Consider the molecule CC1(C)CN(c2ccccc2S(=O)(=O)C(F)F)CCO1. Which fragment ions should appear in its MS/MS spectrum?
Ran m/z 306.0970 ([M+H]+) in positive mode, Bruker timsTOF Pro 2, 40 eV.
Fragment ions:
104.0505 | 26 / 118.0659 | 27 / 119.0735 | 20 / 132.0818 | 100 / 136.0226 | 17 / 146.0973 | 23 / 147.1049 | 31 / 160.1130 | 77
Ion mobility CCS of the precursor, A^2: 156.3
